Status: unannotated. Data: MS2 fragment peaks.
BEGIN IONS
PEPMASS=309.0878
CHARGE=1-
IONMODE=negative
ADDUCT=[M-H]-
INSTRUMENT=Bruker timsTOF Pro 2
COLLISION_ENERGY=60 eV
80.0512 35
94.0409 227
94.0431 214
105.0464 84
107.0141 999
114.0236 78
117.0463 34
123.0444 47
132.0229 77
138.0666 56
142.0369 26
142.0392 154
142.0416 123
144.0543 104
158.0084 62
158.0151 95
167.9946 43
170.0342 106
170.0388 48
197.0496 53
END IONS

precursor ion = C12H14ClN6O2-
formula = C12H15ClN6O2
groups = methoxy; pyrrolidine; pyrimidine; aryl chloride
smiles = n1nc(C2CN(c3nc(OC)ncc3Cl)CC2OC)c[nH]1
